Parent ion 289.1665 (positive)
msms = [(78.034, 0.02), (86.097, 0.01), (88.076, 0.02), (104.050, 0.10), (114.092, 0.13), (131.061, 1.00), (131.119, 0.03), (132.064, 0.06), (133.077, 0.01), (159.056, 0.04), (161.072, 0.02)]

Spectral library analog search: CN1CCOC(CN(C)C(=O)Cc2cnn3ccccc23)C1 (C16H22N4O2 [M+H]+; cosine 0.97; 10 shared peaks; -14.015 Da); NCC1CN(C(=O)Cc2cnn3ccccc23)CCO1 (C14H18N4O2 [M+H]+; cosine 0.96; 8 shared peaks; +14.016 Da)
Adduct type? [M+H]+
neutral_monoisotopic_mass: 288.1586
Provide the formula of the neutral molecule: C15H20N4O2
What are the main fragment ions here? 159.056 C9H7N2O+, 131.119 C6H15N2O+, 131.061 C8H7N2+, 114.092 C6H12NO+
Putative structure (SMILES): CN1CCOC(CNC(=O)Cc2cnn3ccccc23)C1
Instrument: Bruker timsTOF Pro 2
Energy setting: 40 eV
CCS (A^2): 166.9
